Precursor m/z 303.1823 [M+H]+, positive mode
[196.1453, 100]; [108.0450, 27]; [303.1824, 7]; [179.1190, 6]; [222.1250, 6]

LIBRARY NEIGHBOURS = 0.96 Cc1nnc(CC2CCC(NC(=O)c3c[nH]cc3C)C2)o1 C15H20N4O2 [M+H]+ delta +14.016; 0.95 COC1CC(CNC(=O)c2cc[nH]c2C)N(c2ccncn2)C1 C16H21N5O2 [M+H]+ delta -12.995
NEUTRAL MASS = 302.1743
FORMULA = C16H22N4O2
PRECURSOR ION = C16H23N4O2+
SMILES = CCc1nnc(CC2CCC(NC(=O)c3c[nH]cc3C)C2)o1
NAME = N-[(1S,3R)-3-[(5-ethyl-1,3,4-oxadiazol-2-yl)methyl]cyclopentyl]-4-methyl-1H-pyrrole-3-carboxamide
INSTRUMENT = Bruker timsTOF Pro 2
COLLISION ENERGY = 20 eV
CCS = 172.1
